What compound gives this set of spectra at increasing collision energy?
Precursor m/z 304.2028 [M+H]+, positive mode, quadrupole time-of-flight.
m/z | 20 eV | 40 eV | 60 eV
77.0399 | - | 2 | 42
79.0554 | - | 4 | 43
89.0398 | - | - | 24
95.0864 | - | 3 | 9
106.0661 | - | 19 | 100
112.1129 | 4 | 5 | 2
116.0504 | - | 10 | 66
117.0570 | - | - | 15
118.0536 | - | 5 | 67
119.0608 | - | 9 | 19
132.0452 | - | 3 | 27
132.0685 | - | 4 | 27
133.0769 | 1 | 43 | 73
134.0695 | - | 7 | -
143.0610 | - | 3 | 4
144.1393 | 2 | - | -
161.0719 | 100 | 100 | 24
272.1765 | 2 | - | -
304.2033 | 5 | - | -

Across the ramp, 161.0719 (C9H9N2O+) is the base peak at the low end and 106.0661 (C7H8N+) at the high end.
- Fragment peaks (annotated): 161.0719 C9H9N2O+, 133.0769 C8H9N2+, 132.0685 C8H8N2+, 132.0452 C8H6NO+, 118.0536 C7H6N2+, 106.0661 C7H8N+, 79.0554 C6H7+, 77.0399 C6H5+
- MolecularFormula: C17H25N3O2
- Propose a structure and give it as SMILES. COC1(CNCc2c[nH]nc2-c2ccc(C)o2)CCCCC1
- State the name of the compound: [(1-methoxycyclohexyl)methyl]({[3-(5-methylfuran-2-yl)-1H-pyrazol-4-yl]methyl})amine
